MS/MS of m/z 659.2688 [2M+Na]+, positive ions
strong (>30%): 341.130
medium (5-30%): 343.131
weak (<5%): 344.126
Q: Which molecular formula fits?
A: C17H22N2O2S
Q: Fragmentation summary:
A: 341.130 C17H22N2NaO2S+
Q: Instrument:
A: Bruker timsTOF Pro 2
Q: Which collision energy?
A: 20/40/60 eV combined
Q: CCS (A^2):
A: 266.4
